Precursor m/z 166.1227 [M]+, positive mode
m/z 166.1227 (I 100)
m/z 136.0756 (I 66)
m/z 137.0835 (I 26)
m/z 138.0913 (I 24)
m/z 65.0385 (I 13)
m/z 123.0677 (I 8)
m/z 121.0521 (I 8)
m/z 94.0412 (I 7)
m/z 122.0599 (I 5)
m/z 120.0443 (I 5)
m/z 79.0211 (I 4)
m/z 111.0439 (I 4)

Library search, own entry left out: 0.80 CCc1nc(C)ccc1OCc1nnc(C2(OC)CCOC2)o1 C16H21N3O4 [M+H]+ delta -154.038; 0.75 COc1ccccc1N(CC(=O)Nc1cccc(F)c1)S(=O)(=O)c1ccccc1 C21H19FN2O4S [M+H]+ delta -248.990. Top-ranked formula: C10H16NO+. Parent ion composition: C10H16NO+. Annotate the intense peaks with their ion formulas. 138.0913 C8H12NO+, 137.0835 C8H11NO+, 136.0756 C8H10NO+. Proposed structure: [N+](C)(C)(CC)c1cccc(O)c1. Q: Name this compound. edrophonium. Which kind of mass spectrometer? Orbitrap ID-X, MSn scans merged into one pseudo-MS2. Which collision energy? merged NCE 15/20/40/45/60.
